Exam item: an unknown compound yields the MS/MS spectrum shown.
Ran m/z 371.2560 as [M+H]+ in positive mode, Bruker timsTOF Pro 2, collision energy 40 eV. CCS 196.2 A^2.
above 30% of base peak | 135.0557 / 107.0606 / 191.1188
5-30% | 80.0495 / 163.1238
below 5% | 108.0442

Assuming [M+H]+, what neutral mass results? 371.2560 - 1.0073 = 370.2487 Da.
27 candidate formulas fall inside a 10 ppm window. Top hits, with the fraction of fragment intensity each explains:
C17H31FN6O2 -1.4 ppm, 100%
C20H30N6O +1.7 ppm, 100%
C18H35N4O2P -2.8 ppm, 100%
C17H34N6OS -7.4 ppm, 100%
C20H35FN2OS +8.9 ppm, 100%
Parsimony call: C20H30N6O (+1.7 ppm, RDBE 9) beats C17H31FN6O2, which covers the fragments equally but needs more heteroatom kinds.
Peak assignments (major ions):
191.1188 C11H15N2O+, loss of C9H16N4
163.1238 C10H15N2+, loss of C10H16N4O
135.0557 C7H7N2O+, loss of C13H24N4
107.0606 C6H7N2+, loss of C14H24N4O
80.0495 C5H6N+, loss of C15H25N5O
Candidate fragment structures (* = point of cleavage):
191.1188 *C(=O)c1cnn(C(C)CC)c1C1CC1
163.1238 *c1cnn(C(C)CC)c1C1CC1
135.0557 *C(=O)c1cnn(*)c1C1CC1
107.0606 *c1cnn(*)c1C1CC1
Candidate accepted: CCc1nc(C2CCN(C(=O)c3cnn(C(C)CC)c3C3CC3)CC2)n[nH]1, C20H30N6O.
